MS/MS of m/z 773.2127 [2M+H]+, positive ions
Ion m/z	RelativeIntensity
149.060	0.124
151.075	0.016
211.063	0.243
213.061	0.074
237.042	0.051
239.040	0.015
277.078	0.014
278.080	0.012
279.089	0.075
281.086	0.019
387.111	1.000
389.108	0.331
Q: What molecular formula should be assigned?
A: C20H19ClN2O4
Q: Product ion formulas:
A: 387.111 C20H20ClN2O4+; 211.063 C10H12ClN2O+; 149.060 C9H9O2+
Q: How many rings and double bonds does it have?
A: 12
Q: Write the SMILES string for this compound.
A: CC1Oc2ccccc2OC1C(=O)Nc1ccc(N2CCCC2=O)c(Cl)c1
Q: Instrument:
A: Bruker timsTOF Pro 2
Q: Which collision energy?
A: 60 eV
Q: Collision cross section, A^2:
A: 270.2
